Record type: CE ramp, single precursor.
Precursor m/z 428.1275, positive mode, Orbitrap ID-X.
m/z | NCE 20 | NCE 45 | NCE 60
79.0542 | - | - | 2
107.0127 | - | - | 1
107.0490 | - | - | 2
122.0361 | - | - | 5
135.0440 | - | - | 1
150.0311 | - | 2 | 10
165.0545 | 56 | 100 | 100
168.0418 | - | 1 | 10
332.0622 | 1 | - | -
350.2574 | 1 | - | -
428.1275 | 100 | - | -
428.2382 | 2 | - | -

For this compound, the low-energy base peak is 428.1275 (C21H22N3O5S+) and the high-energy base peak is 165.0545 (C9H9O3+).
- Give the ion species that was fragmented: [M+H]+
- MolecularFormula: C21H21N3O5S
- Structure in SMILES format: CCS(=O)(=O)c1ccc(-c2ccc(NC(=O)c3c(OC)cccc3OC)cc2)nn1
